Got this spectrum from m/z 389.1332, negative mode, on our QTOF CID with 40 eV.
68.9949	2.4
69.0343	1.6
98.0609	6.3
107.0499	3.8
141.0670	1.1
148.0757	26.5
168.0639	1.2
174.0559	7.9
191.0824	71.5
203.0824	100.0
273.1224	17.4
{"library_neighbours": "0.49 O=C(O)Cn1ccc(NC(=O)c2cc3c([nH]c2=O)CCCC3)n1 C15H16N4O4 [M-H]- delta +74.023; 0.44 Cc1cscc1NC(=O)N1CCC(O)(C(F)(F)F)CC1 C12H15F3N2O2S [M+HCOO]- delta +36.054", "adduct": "[M+HCOO]-", "candidate_formulas": "C16H19F3N2O3 (+0.6 ppm), C16H22ClF5 (+5.7 ppm), C14H16F4N6 (-6.6 ppm), C12H15F3N8O (+8.4 ppm); 71 CHNOPSFCl formulas within 10 ppm", "formula": "C16H19F3N2O3", "fragments": "273.1224 C13H16F3N2O-, 203.0824 C11H11N2O2-, 191.0824 C10H11N2O2-, 174.0559 C10H8NO2-, 148.0757 C9H10NO-", "smiles": "O=C(NC1COc2ccccc2C1)N1CCC(O)(C(F)(F)F)CC1", "name": "N-(3,4-dihydro-2H-1-benzopyran-3-yl)-4-hydroxy-4-(trifluoromethyl)piperidine-1-carboxamide"}
